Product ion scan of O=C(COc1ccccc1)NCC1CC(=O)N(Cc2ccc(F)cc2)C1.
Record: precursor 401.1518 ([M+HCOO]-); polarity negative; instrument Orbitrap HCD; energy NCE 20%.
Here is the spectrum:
44.9976 (999), 297.1397 (161), 355.1451 (582, C20H20FN2O3-)
